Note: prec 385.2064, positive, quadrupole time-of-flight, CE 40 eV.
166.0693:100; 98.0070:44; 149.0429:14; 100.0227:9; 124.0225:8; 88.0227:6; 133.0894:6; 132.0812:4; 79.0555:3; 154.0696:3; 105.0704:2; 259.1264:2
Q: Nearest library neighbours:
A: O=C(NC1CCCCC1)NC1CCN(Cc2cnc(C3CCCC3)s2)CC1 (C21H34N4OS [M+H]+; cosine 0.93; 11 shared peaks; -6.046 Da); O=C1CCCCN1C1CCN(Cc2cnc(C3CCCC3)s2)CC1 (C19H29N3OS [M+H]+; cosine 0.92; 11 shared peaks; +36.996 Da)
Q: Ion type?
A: [M+H]+
Q: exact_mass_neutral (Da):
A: 384.1984
Q: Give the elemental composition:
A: C21H28N4OS
Q: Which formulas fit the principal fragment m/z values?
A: 166.0693 C9H12NS+; 149.0429 C9H9S+; 124.0225 C6H6NS+; 100.0227 C4H6NS+; 98.0070 C4H4NS+
Q: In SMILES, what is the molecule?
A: O=C(Nc1ccccc1)NC1CCN(Cc2cnc(C3CCCC3)s2)CC1
